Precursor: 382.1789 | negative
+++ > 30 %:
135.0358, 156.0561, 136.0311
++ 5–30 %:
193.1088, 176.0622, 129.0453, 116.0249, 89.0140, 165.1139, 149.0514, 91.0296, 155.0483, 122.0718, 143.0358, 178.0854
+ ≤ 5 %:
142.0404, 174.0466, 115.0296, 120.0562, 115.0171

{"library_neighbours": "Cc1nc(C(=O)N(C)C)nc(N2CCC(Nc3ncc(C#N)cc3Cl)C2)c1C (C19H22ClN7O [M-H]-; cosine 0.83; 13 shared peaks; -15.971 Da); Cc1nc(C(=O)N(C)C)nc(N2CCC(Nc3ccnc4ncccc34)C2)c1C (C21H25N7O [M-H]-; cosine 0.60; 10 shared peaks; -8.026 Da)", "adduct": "[M-H]-", "candidate_formulas": "C17H32F2NO2PS (+0.6 ppm), C19H22FN7O (-2.1 ppm), C13H27ClFN7O3 (+3.6 ppm), C19H27F2N3OS (+4.9 ppm); 32 CHNOPSFCl formulas within 5 ppm", "formula": "C19H22FN7O", "precursor_ion": "C19H21FN7O-", "fragments": "193.1088 C9H13N4O-, 176.0622 C9H7FN3-, 156.0561 C9H6N3-, 136.0311 C6H3FN3-, 135.0358 C7H4FN2-, 129.0453 C8H5N2-, 116.0249 C6H2N3-, 89.0140 C5HN2-", "rdbe": "12", "groups": "amide, nitrile, pyridine, pyrrolidine, pyrimidine, aryl fluoride", "smiles": "Cc1nc(C(=O)N(C)C)nc(N2CCC(Nc3ncc(C#N)cc3F)C2)c1C", "instrument": "Orbitrap ID-X", "collision_energy": "NCE 60%"}
